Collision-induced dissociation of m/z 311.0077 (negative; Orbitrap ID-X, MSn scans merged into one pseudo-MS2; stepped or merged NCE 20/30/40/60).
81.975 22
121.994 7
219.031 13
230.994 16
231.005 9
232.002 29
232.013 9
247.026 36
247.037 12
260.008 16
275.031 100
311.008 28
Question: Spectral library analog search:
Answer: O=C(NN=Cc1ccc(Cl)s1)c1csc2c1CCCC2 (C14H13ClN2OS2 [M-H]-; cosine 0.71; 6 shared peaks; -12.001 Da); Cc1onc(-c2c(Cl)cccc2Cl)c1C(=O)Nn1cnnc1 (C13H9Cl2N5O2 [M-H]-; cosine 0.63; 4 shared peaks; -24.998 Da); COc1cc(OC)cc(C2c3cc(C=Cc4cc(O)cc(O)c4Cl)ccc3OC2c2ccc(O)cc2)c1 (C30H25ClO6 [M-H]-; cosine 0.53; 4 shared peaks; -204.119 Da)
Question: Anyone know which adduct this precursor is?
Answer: [M-H]-
Question: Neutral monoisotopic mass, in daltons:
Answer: 312.0158
Question: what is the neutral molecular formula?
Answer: C13H13ClN2OS2
Question: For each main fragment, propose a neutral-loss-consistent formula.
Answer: 275.031 C13H11N2OS2-; 260.008 C12H8N2OS2-; 247.037 C12H11N2S2-; 232.013 C11H8N2S2-; 231.005 C11H7N2S2-
Question: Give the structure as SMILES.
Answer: CCc1c(C(=O)NN=Cc2ccc(Cl)s2)csc1C
Question: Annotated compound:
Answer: N'-[(5-chloro-2-thienyl)methylene]-4-ethyl-5-methyl-3-thiophenecarbohydrazide
